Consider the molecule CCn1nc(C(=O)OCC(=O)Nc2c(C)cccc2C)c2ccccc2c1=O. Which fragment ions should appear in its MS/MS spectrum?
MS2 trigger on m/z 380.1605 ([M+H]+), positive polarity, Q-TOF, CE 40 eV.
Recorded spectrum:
102.0347:65[C7H4N+] 130.0299:999[C8H4NO+] 145.0408:162[C8H5N2O+] 173.0359:33[C9H5N2O2+] 173.0720:223[C10H9N2O+] 201.0668:363[C11H9N2O2+] 219.0773:40[C11H11N2O3+]
Collision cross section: 189.4
